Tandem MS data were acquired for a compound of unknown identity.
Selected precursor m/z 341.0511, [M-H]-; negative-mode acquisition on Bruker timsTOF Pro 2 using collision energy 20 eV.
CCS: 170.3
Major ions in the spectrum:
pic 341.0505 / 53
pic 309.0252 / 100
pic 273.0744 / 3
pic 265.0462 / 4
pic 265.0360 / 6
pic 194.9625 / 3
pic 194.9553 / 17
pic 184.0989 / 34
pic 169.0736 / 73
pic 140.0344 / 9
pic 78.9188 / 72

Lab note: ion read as [M-H]-, so M = 341.0511 + 1.0073 = 342.0584 Da.
Allowing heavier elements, C14H19BrN2O3 fits at +1.4 ppm (RDBE 6).
Interpretation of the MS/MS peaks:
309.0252 C13H14BrN2O2-, loss of methanol (CH4O)
194.9553 C7H4BrN2-, loss of C7H14O3
184.0989 C9H14NO3-, loss of C5H4BrN
169.0736 C8H11NO3-, loss of C6H7BrN
78.9188 Br-, loss of C14H18N2O3; bromide
These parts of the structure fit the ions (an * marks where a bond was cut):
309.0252 *C(=O)C(NC(=O)c1ccncc1Br)C(CC)CC
184.0989 *C(=O)NC(C(=O)OC)C(CC)CC
Candidate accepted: CCC(CC)C(NC(=O)c1ccncc1Br)C(=O)OC, C14H19BrN2O3.
